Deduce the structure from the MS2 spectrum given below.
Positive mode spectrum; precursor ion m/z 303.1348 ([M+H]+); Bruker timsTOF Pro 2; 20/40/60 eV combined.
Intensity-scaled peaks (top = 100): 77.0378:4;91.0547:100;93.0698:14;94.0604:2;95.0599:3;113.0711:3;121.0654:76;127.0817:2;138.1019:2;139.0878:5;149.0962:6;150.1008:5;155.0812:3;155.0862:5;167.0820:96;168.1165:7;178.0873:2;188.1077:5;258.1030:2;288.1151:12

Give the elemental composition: C16H18N2O4
Functional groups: amide; imide; benzene ring
Output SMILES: Cc1cccc(OCC(=O)N(C2CC2)C2CC(=O)NC2=O)c1
Name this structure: N-cyclopropyl-N-(2,5-dioxopyrrolidin-3-yl)-2-(3-methylphenoxy)acetamide
